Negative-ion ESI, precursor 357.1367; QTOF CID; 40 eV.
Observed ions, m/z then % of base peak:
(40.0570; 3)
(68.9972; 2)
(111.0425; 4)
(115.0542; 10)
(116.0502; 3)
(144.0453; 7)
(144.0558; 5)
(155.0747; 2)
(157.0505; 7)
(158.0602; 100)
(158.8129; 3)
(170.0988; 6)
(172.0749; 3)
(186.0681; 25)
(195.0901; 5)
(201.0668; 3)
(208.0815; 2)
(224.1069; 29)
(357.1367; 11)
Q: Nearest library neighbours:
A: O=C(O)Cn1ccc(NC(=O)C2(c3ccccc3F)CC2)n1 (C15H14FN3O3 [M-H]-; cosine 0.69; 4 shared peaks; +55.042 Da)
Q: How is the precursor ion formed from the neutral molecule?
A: [M-H]-
Q: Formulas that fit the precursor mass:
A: C18H19FN4O3 (-0.4 ppm), C17H27Cl2F3 (-0.6 ppm), C12H20FN8O2P (+2.5 ppm), C15H29Cl2FN2S (+7.6 ppm), C10H20F2N6O6 (+7.6 ppm); 76 CHNOPSFCl formulas within 10 ppm
Q: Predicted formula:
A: C18H19FN4O3
Q: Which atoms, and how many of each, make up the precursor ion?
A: C18H18FN4O3-
Q: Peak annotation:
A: 224.1069 C15H14NO-, 158.0602 C10H8NO-, 115.0542 C9H7-
Q: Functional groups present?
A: amide; benzene ring; pyrrolidine; aryl fluoride
Q: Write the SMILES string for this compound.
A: Nc1nnc(C23COCC2CN(C(=O)C2(c4ccccc4F)CC2)C3)o1
